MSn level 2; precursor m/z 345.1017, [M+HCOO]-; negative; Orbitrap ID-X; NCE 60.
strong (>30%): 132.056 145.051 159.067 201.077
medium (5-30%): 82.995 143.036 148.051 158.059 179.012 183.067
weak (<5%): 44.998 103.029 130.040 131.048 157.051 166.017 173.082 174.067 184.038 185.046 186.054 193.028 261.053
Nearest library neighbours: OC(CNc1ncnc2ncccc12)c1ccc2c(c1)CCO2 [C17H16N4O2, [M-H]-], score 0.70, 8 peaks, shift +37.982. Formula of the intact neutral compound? C15H16N4OS. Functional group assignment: alcohol; pyridine; thiophene; pyrimidine. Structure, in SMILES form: c1nc(NCC(C)(O)Cc2ccsc2)c2ccncc2n1.
